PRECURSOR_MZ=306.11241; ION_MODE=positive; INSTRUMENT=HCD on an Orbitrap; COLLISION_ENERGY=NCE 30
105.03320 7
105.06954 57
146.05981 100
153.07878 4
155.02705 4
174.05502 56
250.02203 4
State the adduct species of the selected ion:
[M+H]+
Give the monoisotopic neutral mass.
305.1052
Possible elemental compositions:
C19H15NO3 (-0.2 ppm), C11H16F5NO3 (+0.3 ppm), C9H13F2N7O3 (+1.1 ppm), C8H20FN3O6S (-1.8 ppm), C14H15F4NO2 (+4.1 ppm); 25 CHNOPSFCl formulas within 5 ppm
Deduce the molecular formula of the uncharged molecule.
C19H15NO3
Major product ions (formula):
105.03320 C7H5O+
2D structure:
CC(=O)Nc1ccc(OC(=O)c2cccc3ccccc23)cc1
Compound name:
4-(acetylamino)phenyl 1-naphthoate
